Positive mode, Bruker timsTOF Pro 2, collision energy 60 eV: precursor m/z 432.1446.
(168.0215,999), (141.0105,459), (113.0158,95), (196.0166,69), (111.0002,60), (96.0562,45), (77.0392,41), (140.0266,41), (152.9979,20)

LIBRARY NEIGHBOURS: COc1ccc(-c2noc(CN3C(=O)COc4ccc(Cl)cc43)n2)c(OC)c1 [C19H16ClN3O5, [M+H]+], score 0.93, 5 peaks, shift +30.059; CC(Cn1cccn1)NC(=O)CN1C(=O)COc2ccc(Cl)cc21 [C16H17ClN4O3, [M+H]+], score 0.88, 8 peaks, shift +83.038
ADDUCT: [M+H]+
FORMULA: C20H22ClN5O4
FRAGMENTS: 196.0166 C9H7ClNO2+, 168.0215 C8H7ClNO+, 141.0105 C7H6ClO+, 140.0266 C7H7ClN+, 113.0158 C6H6Cl+, 111.0002 C6H4Cl+, 96.0562 C4H6N3+, 77.0392 C6H5+
DIAGNOSTIC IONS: 77.0392 = phenyl
GROUPS: amide; lactam; benzene ring; pyrazole; aryl chloride
SMILES: O=C(CN1C(=O)COc2ccc(Cl)cc21)Nc1cnn(CC(=O)NC2CCCC2)c1
